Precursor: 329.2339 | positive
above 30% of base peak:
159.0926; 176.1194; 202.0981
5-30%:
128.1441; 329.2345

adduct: [M+H]+
neutral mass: 328.2263
formula: C19H28N4O
fragments: 202.0981 C11H12N3O+, 176.1194 C10H14N3+, 159.0926 C10H11N2+, 128.1441 C8H18N+
rdbe: 8
groups: urea, benzene ring, pyrazole
name: 1-(4-ethylcyclohexyl)-3-[2-(1-methyl-1H-indazol-3-yl)ethyl]urea
smiles: c12ccccc1n(C)nc2CCNC(=O)NC1CCC(CC)CC1
instrument: Bruker timsTOF Pro 2
collision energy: 20 eV
ccs: 188.4
